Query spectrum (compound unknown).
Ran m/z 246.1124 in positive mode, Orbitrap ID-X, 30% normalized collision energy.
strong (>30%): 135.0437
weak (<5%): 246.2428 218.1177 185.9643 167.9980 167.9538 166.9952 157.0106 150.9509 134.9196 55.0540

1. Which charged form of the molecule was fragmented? [M+H-H2O]+
2. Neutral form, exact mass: 263.1158
3. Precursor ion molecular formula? C14H16NO3+
4. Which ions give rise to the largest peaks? 135.0437 C8H7O2+
5. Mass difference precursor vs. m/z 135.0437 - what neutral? C6H9NO
6. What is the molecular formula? C14H17NO4
7. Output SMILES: OC(=O)C1(CNC(=O)c2ccc(CO)cc2)CCC1
